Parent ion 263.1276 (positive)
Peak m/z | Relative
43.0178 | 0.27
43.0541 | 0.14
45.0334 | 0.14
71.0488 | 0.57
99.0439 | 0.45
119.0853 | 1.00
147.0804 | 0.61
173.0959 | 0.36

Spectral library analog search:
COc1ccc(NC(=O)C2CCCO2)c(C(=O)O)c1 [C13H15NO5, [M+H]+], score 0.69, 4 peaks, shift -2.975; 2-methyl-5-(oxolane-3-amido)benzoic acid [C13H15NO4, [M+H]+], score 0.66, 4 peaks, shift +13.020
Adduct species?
[M+H-H2O]+
So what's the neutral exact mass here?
280.1311
Assigned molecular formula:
C15H20O5
Deduce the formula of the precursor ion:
C15H19O4+
Label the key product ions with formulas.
147.0804 C10H11O+, 119.0853 C9H11+, 71.0488 C4H7O+
Single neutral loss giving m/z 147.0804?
C5H8O3
Based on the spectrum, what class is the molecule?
Lipids and lipid-like molecules > Prenol lipids > Sesquiterpenoids
SMILES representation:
C=C(CO)C12OC1C1(C)C(=CC2=O)C(O)C(O)CC1C
Instrument:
Orbitrap ID-X
Collision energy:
NCE 30%
